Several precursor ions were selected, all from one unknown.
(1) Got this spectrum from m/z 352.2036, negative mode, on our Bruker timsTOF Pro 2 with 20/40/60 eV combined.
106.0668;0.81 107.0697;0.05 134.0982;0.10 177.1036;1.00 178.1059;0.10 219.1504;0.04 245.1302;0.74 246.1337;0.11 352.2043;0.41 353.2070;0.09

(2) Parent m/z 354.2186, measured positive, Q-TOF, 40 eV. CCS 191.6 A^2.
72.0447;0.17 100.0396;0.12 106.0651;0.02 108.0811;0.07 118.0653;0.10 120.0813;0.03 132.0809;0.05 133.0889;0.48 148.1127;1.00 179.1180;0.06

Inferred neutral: 353.2109 from 352.2036 as [M-H]-; 353.2113 from 354.2186 as [M+H]+
FORMULA	C21H27N3O2
FRAGMENTS	from the [M+H]+ precursor, 148.1127 C10H14N+; 133.0889 C9H11N+; 118.0653 C8H8N+; 100.0396 C4H6NO2+; 72.0447 C3H6NO+
SMILES	Cc1ccc(NC(=O)CN(C)C(=O)CNc2ccccc2C(C)C)cc1
